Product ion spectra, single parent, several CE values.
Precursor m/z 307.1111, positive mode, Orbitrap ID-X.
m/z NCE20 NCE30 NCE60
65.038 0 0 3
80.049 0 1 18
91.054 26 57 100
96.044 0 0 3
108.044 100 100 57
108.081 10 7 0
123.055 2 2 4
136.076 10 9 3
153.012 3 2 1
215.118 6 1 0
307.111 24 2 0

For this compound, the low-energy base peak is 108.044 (C6H6NO+) and the high-energy base peak is 91.054 (C7H7+).
- Note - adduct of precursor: [M+H]+
- Formula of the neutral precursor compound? C15H18N2O3S
- 2D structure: CCOc1ncccc1CNS(=O)(=O)Cc1ccccc1
- Putative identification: N-[(2-ETHOXYPYRIDIN-3-YL)METHYL]-1-PHENYLMETHANESULFONAMIDE
